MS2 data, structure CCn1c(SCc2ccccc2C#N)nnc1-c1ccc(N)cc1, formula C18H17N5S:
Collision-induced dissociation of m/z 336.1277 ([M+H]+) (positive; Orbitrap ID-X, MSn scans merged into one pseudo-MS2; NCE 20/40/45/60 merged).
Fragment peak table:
{65.0385, 8}
{106.0524, 7}
{118.0524, 7}
{118.0649, 11} [C8H8N+]
{119.0602, 22}
{145.0758, 10}
{160.0868, 11}
{186.0899, 6} [C10H10N4+]
{192.0462, 38} [C8H8N4S+]
{219.0698, 100} [C10H11N4S+]
{220.0776, 10} [C10H12N4S+]
{336.1270, 37} [C18H18N5S+]
